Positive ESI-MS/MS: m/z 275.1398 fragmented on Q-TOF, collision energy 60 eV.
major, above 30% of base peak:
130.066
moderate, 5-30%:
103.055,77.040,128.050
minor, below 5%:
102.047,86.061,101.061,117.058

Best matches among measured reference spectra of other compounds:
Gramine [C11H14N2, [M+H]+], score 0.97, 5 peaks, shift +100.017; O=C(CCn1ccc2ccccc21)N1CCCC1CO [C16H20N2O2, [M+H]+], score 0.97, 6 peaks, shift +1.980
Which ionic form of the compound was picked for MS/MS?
[M+H]+
What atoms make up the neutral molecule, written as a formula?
C15H18N2O3
Indicative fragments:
130.066 = indolylmethyl (quinolinium), 77.040 = phenyl
Double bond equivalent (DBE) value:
8
Structural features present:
ester; amide; methoxy; benzene ring; indole
SMILES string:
COC(=O)CCCNC(=O)Cc1c[nH]c2ccccc12
Molecule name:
methyl 4-[2-(1H-indol-3-yl)acetamido]butanoate
